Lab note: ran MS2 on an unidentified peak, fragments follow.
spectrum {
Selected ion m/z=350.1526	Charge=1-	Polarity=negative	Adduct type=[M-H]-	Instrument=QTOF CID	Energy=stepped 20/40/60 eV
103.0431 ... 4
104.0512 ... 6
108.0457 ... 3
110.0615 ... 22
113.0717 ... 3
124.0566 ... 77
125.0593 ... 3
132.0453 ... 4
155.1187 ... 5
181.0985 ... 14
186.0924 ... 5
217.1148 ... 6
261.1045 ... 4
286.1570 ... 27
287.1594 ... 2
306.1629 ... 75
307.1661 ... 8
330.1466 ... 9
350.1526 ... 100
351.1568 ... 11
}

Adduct [M-H]- -> M = 350.1526 + 1.0073 = 351.1599 Da
With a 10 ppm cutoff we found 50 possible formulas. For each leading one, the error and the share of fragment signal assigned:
C10H22FN9O2S -0.7 ppm, 88%
C17H22FN3O4 +1.3 ppm, 89%
C14H23F2N3O5 -2.0 ppm, 83%
C11H26N7O2PS -2.1 ppm, 78%
C12H23ClFN7O2 +3.7 ppm, 84%
We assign C17H22FN3O4, which fits the MS/MS peaks best (+1.3 ppm; RDBE = 8).
Assign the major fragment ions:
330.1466 C17H20N3O4-, loss of hydrogen fluoride (FH)
306.1629 C16H21FN3O2-, loss of carbon dioxide (CO2)
217.1148 C13H14FN2-, loss of C4H7NO4
186.0924 C12H12NO-, loss of C5H9FN2O3
181.0985 C9H13N2O2-, loss of C8H8FNO2
155.1187 C8H15N2O-, loss of C9H6FNO3
132.0453 C8H6NO-, loss of C9H15FN2O3
124.0566 C7H7FN-, loss of C10H14N2O4
110.0615 C6H8NO-, loss of C11H13FN2O3
Compound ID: 5-[1-(dimethylcarbamoyl)piperidine-4-amido]-4-fluoro-2-methylbenzoic acid; molecular formula C17H22FN3O4; SMILES N(C(=O)C1CCN(C(=O)N(C)C)CC1)c1cc(C(=O)O)c(C)cc1F
